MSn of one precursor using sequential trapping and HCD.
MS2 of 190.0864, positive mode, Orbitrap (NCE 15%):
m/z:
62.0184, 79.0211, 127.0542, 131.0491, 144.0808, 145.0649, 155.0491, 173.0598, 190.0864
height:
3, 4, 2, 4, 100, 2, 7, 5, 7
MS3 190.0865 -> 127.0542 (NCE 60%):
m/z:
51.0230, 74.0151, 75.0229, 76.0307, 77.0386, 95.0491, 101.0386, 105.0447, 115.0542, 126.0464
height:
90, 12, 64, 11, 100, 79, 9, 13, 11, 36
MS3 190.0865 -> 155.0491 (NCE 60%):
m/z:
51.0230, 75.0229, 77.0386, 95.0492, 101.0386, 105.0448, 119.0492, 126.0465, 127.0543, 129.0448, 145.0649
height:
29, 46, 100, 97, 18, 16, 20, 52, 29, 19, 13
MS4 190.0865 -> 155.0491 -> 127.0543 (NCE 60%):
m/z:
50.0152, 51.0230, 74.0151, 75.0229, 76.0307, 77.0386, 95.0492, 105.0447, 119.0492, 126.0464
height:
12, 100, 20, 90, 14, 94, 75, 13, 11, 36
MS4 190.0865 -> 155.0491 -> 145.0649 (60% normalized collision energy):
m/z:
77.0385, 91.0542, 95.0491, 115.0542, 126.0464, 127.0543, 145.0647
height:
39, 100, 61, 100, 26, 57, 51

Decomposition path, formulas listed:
C11H12NO2+ -(CH5NO2)-> C10H7+
C11H12NO2+ -(H5NO)-> C11H7O+ -(CO)-> C10H7+
Which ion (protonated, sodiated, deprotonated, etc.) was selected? [M+H]+. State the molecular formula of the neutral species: C11H11NO2. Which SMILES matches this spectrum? C#Cc1ccc(CC(N)C(=O)O)cc1.
